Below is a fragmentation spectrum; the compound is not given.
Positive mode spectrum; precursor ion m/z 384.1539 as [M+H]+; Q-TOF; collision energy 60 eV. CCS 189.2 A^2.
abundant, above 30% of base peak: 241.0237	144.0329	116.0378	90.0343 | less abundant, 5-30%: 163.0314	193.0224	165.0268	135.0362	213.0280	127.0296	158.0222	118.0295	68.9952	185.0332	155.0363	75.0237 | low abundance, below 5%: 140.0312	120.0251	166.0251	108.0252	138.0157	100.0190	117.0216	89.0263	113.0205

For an [M+H]+ ion, the uncharged species has mass 384.1539 - 1.0073 = 383.1466 Da.
Mass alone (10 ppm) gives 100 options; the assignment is C18H20F3N3O3, error +2.5 ppm, RDBE 9.
Reading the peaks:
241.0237 C10H4F3N2O2+, loss of C8H17NO
213.0280 C9H4F3N2O+, loss of C9H17NO2
185.0332 C8H4F3N2+, loss of C10H17NO3
127.0296 C8H3N2+, loss of C10H18F3NO3
90.0343 C6H4N+, loss of C12H17F3N2O3
68.9952 CF3+, loss of C17H21N3O3
Output: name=N-[(4-ethyloxan-4-yl)methyl]-3-[5-(trifluoromethyl)-1,2,4-oxadiazol-3-yl]benzamide; formula=C18H20F3N3O3; smiles=CCC1(CNC(=O)c2cccc(-c3noc(C(F)(F)F)n3)c2)CCOCC1
